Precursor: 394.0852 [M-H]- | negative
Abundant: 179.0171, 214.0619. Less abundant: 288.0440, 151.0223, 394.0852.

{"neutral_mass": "395.0940", "formula": "C20H17N3O4S", "class": "Organoheterocyclic compounds > Diazanaphthalenes > Benzodiazines", "smiles": "Cn1c(COc2ccc(CC3SC(=O)NC3=O)cc2)nc2ccccc2c1=O", "name": "Balaglitazone", "instrument": "Orbitrap ID-X", "collision_energy": "NCE 20%"}
